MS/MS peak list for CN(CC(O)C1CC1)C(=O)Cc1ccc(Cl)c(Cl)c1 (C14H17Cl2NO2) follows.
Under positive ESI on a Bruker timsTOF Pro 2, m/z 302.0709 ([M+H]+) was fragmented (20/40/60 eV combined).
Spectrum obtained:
68.050;72, 83.073;59, 89.039;48, 98.097;999, 123.000;130, 158.977;663, 284.061;229, 302.072;90
CCS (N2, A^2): 170.1
